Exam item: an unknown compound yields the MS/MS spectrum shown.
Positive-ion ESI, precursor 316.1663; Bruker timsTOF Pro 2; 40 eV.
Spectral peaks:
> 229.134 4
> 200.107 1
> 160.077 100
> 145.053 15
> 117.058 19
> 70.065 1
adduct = [M+H]+
formula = C17H21N3O3
groups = amide; methoxy; benzene ring; indole; pyrrolidine
smiles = CNC(=O)C1CCCN1C(=O)Cn1ccc2cc(OC)ccc21
name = 1-[2-(5-methoxy-1H-indol-1-yl)acetyl]-N-methylpyrrolidine-2-carboxamide
